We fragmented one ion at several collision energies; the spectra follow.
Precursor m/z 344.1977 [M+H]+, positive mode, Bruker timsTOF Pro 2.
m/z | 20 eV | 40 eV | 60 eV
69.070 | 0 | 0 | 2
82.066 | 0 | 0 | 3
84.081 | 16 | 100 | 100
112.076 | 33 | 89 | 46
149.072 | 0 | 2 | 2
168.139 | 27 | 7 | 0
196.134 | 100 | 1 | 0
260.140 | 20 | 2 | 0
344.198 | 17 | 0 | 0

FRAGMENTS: 260.140 C14H18N3O2+; 168.139 C10H18NO+; 112.076 C6H10NO+; 84.081 C5H10N+
FORMULA: C19H25N3O3
SMILES: CCC(C)C(=O)N1CCCC(c2nc(-c3ccc(OC)cc3)no2)C1
NAME: 1-{3-[3-(4-methoxyphenyl)-1,2,4-oxadiazol-5-yl]piperidin-1-yl}-2-methylbutan-1-one
